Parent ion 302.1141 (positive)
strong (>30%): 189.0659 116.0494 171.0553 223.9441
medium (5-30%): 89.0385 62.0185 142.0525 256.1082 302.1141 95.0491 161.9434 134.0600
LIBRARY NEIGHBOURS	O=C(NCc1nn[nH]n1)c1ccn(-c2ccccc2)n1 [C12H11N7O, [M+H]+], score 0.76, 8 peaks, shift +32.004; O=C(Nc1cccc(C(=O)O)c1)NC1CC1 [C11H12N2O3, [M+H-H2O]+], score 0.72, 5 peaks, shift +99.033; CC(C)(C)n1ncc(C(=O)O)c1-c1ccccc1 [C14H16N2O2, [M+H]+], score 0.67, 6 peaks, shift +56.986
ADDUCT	[M+H]+
FORMULA	C15H15N3O4
FRAGMENTS	256.1082 C14H14N3O2+; 171.0553 C10H7N2O+; 142.0525 C9H6N2+
NEUTRAL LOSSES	CH2O2 (formic acid (or H2O + CO)) to 256.1082
RDBE	10
SMILES	O=C(NC1(C(=O)O)CCOC1)c1ccn(-c2ccccc2)n1
INSTRUMENT	Orbitrap ID-X, MSn scans merged into one pseudo-MS2
COLLISION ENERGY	stepped or merged NCE 20/30/40/60
